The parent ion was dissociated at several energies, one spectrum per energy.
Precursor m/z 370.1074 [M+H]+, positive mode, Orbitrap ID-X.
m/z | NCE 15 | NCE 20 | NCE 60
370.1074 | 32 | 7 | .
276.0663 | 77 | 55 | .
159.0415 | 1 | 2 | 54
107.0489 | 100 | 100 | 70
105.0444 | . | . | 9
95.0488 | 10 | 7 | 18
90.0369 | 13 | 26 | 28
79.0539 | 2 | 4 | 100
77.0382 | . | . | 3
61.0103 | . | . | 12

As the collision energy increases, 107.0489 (C7H7O+) gives way to 79.0539 (C6H7+) as the dominant ion.
{"fragments": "276.0663 C12H13F3NOS+, 159.0415 C8H6F3+, 107.0489 C7H7O+, 95.0488 C6H7O+, 90.0369 C3H8NS+, 79.0539 C6H7+, 61.0103 C2H5S+", "formula": "C18H18F3NO2S", "smiles": "O=C(Cc1ccc(C(F)(F)F)cc1)N1CCSC(c2ccco2)CC1"}
